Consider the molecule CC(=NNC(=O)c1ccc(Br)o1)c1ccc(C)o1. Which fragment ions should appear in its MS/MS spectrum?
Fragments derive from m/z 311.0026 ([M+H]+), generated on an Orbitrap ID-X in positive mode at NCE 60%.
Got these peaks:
42.034=8 C2H4N+
53.038=100 C4H5+
79.054=3
95.049=5
104.933=2
107.049=4 C7H7O+
116.933=4 C3H2Br+
122.060=45 C7H8NO+
159.939=4 C4H3BrNO+
172.923=18 C5H2BrO2+
